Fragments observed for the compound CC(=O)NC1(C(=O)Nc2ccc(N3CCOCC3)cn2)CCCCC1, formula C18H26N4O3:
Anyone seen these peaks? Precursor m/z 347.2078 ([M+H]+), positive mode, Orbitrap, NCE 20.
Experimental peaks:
mz = { 140.1069, 168.1019, 180.1131, 329.1969, 347.2073 };
intensity = { 10, 4, 48, 100, 31 };
